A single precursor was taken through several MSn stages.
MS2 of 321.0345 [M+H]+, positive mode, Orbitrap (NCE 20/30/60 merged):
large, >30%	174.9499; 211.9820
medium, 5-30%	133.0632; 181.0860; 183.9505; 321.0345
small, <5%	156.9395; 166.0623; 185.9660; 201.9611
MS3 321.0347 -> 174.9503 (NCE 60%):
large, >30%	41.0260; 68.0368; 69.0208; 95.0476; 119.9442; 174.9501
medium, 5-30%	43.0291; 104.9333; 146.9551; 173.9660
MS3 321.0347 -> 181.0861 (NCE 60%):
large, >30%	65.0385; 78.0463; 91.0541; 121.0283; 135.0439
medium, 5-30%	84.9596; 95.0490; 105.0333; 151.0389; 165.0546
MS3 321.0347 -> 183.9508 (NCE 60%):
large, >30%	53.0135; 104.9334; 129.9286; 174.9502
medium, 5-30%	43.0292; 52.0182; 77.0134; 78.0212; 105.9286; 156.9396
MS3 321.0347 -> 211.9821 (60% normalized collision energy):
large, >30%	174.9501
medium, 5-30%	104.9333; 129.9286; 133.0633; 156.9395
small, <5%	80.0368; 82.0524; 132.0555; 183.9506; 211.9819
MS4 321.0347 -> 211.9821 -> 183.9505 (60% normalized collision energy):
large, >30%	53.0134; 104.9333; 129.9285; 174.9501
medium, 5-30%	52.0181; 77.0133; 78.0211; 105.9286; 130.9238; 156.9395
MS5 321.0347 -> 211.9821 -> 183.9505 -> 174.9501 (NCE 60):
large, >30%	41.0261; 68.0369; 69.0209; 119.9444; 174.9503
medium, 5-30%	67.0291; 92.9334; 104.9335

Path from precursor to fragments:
C13H14BrN4O+ -(C8H11NO)-> C5H3BrN3+
C13H14BrN4O+ -(C6H7NO)-> C7H7BrN3+ -(C2H4)-> C5H3BrN3+
1. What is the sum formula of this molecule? C13H13BrN4O
2. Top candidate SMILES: c1nc(N2CC(Oc3ccnc(C)c3)C2)ncc1Br
